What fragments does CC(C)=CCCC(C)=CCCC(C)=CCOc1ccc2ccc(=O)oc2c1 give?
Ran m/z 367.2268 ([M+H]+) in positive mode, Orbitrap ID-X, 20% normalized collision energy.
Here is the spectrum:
abundant: 163.0388 [C9H7O3+]
less abundant: 205.1953 [C15H25+], 109.1009 [C8H13+], 95.0852 [C7H11+]
low abundance: 123.1166 [C9H15+], 149.1324 [C11H17+], 135.1167 [C10H15+], 189.0545, 81.0695 [C6H9+]
